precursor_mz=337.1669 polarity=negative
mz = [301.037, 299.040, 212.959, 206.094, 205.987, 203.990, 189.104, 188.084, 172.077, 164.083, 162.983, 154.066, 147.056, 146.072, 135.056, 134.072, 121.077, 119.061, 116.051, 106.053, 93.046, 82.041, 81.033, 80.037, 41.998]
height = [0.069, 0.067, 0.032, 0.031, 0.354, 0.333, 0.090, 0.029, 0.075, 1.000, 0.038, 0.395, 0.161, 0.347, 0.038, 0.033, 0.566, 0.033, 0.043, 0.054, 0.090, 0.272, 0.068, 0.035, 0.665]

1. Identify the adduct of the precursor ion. [M-H]-
2. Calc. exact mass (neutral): 338.1743
3. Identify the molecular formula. C19H22N4O2
4. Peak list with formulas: 164.083 C8H10N3O-, 121.077 C7H9N2-, 41.998 CNO-
5. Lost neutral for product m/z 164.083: C11H11NO
6. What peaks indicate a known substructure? 41.998 = cyanate
7. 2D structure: O=C(NC(CO)Cc1c[nH]c2ccccc12)C1CCc2nccn2C1
8. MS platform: Orbitrap ID-X
9. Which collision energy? 45% (normalized)
